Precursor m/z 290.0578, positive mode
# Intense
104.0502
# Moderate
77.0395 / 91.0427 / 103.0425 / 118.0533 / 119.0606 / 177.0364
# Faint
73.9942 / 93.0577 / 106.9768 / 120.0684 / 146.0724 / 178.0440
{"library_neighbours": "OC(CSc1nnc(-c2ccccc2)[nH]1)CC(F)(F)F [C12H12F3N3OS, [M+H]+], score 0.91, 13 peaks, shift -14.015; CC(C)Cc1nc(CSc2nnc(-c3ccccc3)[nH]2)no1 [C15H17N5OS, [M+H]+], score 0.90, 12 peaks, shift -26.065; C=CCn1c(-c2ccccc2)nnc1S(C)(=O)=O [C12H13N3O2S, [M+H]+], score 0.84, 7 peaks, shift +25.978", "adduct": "[M+H]+", "formula": "C11H10F3N3OS", "fragments": "77.0395 C3H6FO+", "groups": "alcohol; thioether; benzene ring; trifluoromethyl", "smiles": "OC(CSc1nnc(-c2ccccc2)[nH]1)C(F)(F)F", "name": "1,1,1-trifluoro-3-[(5-phenyl-4H-1,2,4-triazol-3-yl)sulfanyl]propan-2-ol", "instrument": "Bruker timsTOF Pro 2", "collision_energy": "60 eV", "ccs": "159.6"}
